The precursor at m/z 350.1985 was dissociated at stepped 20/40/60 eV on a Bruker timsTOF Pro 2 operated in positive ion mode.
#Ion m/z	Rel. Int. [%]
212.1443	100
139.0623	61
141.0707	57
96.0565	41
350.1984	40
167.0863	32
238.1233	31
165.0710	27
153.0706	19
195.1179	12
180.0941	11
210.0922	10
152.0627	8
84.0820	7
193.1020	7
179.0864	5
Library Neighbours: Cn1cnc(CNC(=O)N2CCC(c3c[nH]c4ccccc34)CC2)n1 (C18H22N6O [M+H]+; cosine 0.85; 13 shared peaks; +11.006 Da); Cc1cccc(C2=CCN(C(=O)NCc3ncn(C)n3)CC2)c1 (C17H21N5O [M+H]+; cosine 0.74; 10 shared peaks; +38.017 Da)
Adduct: [M+H]+
Formula: C20H23N5O
Fragments: 238.1233 C16H16NO+; 212.1443 C15H18N+; 167.0863 C13H11+; 165.0710 C13H9+; 153.0706 C12H9+; 141.0707 C11H9+; 139.0623 C5H7N4O+; 96.0565 C4H6N3+
Groups: urea; benzene ring; piperidine
Smiles: Cn1cnc(CNC(=O)N2CCC(c3cccc4ccccc34)CC2)n1
